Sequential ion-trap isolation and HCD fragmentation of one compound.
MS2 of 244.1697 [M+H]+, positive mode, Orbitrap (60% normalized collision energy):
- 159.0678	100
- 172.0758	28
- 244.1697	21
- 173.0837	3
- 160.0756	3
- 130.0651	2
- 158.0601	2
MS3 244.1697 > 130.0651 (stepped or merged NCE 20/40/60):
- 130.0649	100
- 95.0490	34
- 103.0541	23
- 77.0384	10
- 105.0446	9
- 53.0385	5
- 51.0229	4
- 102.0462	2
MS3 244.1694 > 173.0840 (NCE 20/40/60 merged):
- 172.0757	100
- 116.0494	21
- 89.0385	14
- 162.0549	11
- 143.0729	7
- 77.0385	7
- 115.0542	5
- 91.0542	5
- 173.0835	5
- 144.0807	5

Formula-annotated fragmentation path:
C16H22NO+ -(C7H14O)-> C9H8N+
C16H22NO+ -(C5H11)-> C11H11NO+
FORMULA: C16H21NO
CLASS: Organoheterocyclic compounds / Quinolines and derivatives
SMILES: CCCCCCCc1cc(=O)c2ccccc2[nH]1
NAME: 2-heptylquinolin-4(1H)-one
REPORTED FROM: Ruta graveolens, Pseudomonas aeruginosa
